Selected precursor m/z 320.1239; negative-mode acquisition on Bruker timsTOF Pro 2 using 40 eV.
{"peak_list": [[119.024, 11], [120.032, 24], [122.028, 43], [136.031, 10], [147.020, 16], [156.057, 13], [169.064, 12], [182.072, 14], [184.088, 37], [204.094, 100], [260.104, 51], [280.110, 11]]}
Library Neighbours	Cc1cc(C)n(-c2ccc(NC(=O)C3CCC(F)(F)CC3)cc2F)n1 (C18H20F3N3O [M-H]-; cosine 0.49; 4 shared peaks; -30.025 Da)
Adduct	[M-H]-
Formula	C13H18F3N3O3
Smiles	COCC1(C(=O)O)CCCN1Cc1nccn1CC(F)(F)F
Name	2-(methoxymethyl)-1-{[1-(2,2,2-trifluoroethyl)-1H-imidazol-2-yl]methyl}pyrrolidine-2-carboxylic acid
